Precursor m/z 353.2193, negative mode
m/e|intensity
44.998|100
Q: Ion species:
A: [M+HCOO]-
Q: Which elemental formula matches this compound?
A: C16H28N4O2
Q: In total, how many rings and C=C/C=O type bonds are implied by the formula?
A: 5
Q: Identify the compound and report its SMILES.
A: NC(=O)CC1CCN(C(=O)NC2CCN(C3CC3)CC2)CC1
Q: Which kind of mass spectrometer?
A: Orbitrap ID-X
Q: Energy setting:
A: merged NCE 15/20/60
